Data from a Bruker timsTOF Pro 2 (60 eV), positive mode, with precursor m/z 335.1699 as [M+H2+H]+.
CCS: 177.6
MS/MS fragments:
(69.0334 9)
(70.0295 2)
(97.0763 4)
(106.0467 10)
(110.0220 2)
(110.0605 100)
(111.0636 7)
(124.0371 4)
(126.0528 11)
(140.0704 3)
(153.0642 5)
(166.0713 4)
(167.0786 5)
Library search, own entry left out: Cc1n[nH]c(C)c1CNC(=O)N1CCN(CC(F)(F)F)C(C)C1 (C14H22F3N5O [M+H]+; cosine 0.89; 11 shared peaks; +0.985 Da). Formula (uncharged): C16H20N4O4. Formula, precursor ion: C16H23N4O4+. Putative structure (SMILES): Cc1cc(C(=O)N2CCOC(c3nnc(C(C)C)o3)C2)cc(O)n1.
